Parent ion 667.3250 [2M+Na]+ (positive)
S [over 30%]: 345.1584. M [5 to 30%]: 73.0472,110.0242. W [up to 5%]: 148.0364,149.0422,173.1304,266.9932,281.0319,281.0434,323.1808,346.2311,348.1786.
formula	C20H22N2O2
precursor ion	C40H44N4NaO4+
smiles	CC1(c2ccccc2)CCCN(C(=O)c2ccc(C(N)=O)cc2)C1
instrument	Bruker timsTOF Pro 2
collision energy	60 eV
ccs	258.6
